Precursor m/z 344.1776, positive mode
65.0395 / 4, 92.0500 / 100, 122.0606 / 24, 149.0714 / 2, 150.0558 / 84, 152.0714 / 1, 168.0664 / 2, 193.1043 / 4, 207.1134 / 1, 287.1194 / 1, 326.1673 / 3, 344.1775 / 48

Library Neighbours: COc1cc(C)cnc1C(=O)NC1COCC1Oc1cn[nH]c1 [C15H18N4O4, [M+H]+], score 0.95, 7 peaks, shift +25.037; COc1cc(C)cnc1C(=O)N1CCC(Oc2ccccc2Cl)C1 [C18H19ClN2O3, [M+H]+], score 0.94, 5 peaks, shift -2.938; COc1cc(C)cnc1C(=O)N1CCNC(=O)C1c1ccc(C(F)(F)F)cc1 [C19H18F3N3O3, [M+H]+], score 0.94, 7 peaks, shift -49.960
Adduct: [M+H]+
Formula: C19H22FN3O2
Fragments: 150.0558 C8H8NO2+, 92.0500 C6H6N+
Rdbe: 10
Groups: amide, methoxy, aniline nitrogen, benzene ring, pyridine, piperazine, aryl fluoride
Smiles: COc1cc(C)cnc1C(=O)N1CCN(c2cccc(F)c2)CC1C
Instrument: Bruker timsTOF Pro 2
Collision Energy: stepped 20/40/60 eV
Ccs: 177.7
